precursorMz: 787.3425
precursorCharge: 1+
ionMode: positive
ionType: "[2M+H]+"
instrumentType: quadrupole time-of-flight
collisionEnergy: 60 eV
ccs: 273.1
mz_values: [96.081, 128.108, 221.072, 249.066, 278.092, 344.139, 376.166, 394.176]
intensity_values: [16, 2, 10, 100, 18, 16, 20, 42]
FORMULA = C22H23N3O4
SMILES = COCC1(O)CCN(C(=O)c2nn(-c3ccccc3)c(=O)c3ccccc23)CC1
